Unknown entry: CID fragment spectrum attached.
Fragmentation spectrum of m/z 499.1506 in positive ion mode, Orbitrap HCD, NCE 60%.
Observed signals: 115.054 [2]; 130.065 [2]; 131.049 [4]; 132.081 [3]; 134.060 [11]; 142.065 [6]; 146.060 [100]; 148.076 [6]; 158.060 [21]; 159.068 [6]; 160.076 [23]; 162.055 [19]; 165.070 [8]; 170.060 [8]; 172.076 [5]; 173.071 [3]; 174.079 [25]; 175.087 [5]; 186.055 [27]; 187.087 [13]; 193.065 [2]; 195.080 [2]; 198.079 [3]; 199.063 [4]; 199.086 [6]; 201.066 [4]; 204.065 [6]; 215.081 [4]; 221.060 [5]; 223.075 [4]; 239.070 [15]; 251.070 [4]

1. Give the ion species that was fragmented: [M+H]+
2. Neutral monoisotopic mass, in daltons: 498.1427
3. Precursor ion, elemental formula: C28H23N2O7+
4. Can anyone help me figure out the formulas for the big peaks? 186.055 C11H8NO2+, 174.079 C10H10N2O+, 160.076 C10H10NO+, 158.060 C10H8NO+, 146.060 C9H8NO+
5. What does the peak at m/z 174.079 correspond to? C10H10N2O+
6. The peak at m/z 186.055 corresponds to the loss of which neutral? C17H15NO5
7. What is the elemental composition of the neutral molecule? C28H22N2O7
8. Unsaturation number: 19
9. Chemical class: Phenylpropanoids and polyketides > Neoflavonoids > Neoflavones
10. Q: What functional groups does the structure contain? carboxylic acid, amide, phenol, benzene ring, indole
11. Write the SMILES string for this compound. O=C(COc1ccc2c(-c3ccccc3)cc(=O)oc2c1)NC(Cc1c[nH]c2ccc(O)cc12)C(=O)O
12. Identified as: EiM07-29406
